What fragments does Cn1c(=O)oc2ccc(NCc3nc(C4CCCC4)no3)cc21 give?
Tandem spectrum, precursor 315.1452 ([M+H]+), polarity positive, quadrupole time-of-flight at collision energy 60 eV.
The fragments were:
strong (>30%): 92.050 [C6H6N+] 120.045 [C7H6NO+] 149.047 177.066 [C9H9N2O2+]
medium (5-30%): 105.058 [C7H7N+] 106.063 133.076 [C8H9N2+] 148.040 [C8H6NO2+] 162.043 [C8H6N2O2+]
CCS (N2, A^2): 181.9
